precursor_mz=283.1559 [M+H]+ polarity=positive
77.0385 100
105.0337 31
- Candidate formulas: C16H18N4O (+2.0 ppm), C13H19FN4O2 (-2.1 ppm), C12H23FO6 (+2.7 ppm), C15H22O5 (+6.7 ppm), C10H23ClN4O3 (+9.8 ppm); 19 CHNOPSFCl formulas within 10 ppm
- Give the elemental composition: C16H18N4O
- What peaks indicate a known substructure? 105.0337 = benzoyl; 77.0385 = phenyl
- Any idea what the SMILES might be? O=C(c1ccccc1)N1CCCN(c2ncccn2)CC1
- MS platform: Bruker timsTOF Pro 2
- Collision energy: 60 eV
- CCS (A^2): 159.5
